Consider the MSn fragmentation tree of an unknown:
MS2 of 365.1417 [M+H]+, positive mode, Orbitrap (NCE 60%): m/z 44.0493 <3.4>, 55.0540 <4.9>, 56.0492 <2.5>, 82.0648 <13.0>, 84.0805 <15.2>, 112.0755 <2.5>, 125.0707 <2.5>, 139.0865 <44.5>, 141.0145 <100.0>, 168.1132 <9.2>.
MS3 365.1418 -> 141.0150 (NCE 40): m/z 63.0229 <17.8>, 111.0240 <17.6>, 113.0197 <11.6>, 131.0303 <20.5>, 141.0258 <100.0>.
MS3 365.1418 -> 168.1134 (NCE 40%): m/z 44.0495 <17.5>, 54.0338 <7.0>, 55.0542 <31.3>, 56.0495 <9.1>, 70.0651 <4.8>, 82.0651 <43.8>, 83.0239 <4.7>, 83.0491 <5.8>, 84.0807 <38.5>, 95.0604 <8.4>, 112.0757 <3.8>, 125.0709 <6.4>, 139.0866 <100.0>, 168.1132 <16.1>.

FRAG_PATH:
C17H19F2N4O3+ -(C10H16N4O2)-> C7H3F2O+
C17H19F2N4O3+ -(C9H5F2NO2)-> C8H14N3O+
Best-fit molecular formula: C17H18F2N4O3. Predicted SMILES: Cc1noc(C2CCCN(C(=O)CNC(=O)c3ccc(F)c(F)c3)C2)n1.
